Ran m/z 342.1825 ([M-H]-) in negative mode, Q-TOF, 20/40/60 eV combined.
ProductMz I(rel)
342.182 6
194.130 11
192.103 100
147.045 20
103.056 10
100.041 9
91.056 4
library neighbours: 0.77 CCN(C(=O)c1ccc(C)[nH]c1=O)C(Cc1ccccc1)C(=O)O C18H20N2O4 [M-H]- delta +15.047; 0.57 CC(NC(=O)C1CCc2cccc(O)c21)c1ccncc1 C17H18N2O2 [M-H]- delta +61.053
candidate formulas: C10H27FN7O3P (+0.2 ppm), C19H25N3O3 (+0.5 ppm), C11H29N5O5S (+2.4 ppm), C13H27F2N3O5 (-6.1 ppm), C14H31FNO5P (-7.6 ppm); 38 CHNOPSFCl formulas within 10 ppm
formula: C19H25N3O3
precursor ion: C19H24N3O3-
groups: carboxylic acid; amide; benzene ring; pyrazole
smiles: CCN(C(=O)Cc1c(C)nn(C)c1C)C(Cc1ccccc1)C(=O)O
